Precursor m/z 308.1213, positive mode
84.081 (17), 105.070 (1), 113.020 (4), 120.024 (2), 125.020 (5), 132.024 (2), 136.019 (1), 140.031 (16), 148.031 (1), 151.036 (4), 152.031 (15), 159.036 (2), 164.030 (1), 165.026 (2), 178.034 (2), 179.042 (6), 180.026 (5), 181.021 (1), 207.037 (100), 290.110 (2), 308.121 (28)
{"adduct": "[M+H]+", "neutral_mass": "307.1132", "formula": "C15H15F2N3O2", "fragments": "207.037 C10H5F2N2O+; 179.042 C9H5F2N2+; 84.081 C5H10N+", "name": "{1-[1-(2,4-difluorophenyl)-1H-pyrazole-4-carbonyl]pyrrolidin-2-yl}methanol", "smiles": "O=C(c1cnn(-c2ccc(F)cc2F)c1)N1CCCC1CO", "instrument": "Bruker timsTOF Pro 2", "collision_energy": "20/40/60 eV combined", "ccs": "169.0"}
